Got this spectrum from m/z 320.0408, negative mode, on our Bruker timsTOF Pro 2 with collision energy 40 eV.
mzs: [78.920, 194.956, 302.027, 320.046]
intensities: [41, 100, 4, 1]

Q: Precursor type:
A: [M-H]-
Q: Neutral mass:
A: 321.0477
Q: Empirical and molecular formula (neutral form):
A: C14H16BrN3O
Q: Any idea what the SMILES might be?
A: N#Cc1cc(Br)ccc1NC1CCCC(C(N)=O)C1
